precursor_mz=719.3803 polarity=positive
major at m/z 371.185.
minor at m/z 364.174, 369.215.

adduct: [2M+Na]+
formula: C21H24N4O
fragments: 371.185 C21H24N4NaO+
instrument: Bruker timsTOF Pro 2
collision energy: stepped 20/40/60 eV
ccs: 272.7
